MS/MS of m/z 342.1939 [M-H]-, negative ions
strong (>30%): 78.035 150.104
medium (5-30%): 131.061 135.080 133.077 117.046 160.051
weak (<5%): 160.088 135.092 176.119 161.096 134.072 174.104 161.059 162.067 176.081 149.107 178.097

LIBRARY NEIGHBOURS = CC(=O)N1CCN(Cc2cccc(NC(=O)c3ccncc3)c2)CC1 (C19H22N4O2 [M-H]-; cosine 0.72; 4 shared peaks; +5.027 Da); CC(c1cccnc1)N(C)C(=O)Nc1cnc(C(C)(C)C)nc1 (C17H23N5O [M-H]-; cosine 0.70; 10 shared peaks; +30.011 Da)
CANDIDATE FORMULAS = C18H25N5O2 (+1.0 ppm), C13H26ClN9 (+3.5 ppm), C11H30N5O5P (+7.9 ppm), C18H30FNO2S (+8.9 ppm); 28 CHNOPSFCl formulas within 10 ppm
FORMULA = C18H25N5O2
FRAGMENTS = 150.104 C8H12N3-, 133.077 C8H9N2-, 131.061 C8H7N2-, 117.046 C7H5N2-, 78.035 C5H4N-
RDBE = 9
SMILES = COCCN(Cc1cccnc1)C(=O)Nc1cnc(C(C)(C)C)nc1
NAME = 1-(2-tert-butylpyrimidin-5-yl)-3-(2-methoxyethyl)-3-[(pyridin-3-yl)methyl]urea
INSTRUMENT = Bruker timsTOF Pro 2
COLLISION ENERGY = 60 eV
CCS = 194.7
